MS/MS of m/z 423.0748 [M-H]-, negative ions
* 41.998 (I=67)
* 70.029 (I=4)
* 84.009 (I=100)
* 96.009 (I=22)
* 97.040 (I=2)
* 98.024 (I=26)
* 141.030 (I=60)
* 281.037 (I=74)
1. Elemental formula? C18H15F3N4O3S
2. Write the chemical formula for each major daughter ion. 281.037 C13H8F3N2S-, 98.024 C4H4NO2-, 96.009 C4H2NO2-, 84.009 C3H2NO2-, 70.029 C3H4NO-, 41.998 CNO-
3. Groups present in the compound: amide, carbamate, benzene ring, thiophene, pyrazole, trifluoromethyl
4. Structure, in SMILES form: Cc1nn(-c2cccc(C(F)(F)F)c2)c2sc(C(=O)NCC3CNC(=O)O3)cc12
5. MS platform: Orbitrap ID-X
6. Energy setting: NCE 30
